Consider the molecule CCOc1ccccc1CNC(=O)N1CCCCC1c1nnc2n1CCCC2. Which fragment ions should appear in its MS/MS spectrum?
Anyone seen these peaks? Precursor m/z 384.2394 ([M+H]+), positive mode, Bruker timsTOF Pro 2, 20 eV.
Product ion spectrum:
207.1609 1.00 | 384.2402 0.83 | 124.0876 0.76 | 84.0819 0.06 | 233.1400 0.04
